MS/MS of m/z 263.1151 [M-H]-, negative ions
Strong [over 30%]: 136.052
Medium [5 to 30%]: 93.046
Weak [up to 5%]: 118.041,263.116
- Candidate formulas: C12H16N4O3 (+0.5 ppm), C7H17ClN8O (+3.8 ppm), C7H16F4N4O2 (+5.4 ppm), C10H21N2O4P (-5.7 ppm); 13 CHNOPSFCl formulas within 10 ppm
- Neutral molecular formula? C12H16N4O3
- Formula, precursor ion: C12H15N4O3-
- MS2 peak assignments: 136.052 C6H6N3O-; 93.046 C5H5N2-
- Key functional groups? amide, urea, pyridine
- Any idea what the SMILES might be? CC1(NC(=O)Nc2ccc(C(N)=O)nc2)CCOC1
- MS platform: Bruker timsTOF Pro 2
- Which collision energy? stepped 20/40/60 eV
- Collision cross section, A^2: 164.5
